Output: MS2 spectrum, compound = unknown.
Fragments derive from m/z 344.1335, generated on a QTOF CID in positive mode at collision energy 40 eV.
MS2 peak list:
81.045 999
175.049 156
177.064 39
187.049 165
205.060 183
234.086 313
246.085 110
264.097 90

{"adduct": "[M+H]+", "formula": "C14H16F3N5O2", "smiles": "c1(CN(C)C(=O)Cn2nc(C(F)(F)F)c3c2CCOC3)c[nH]cn1"}
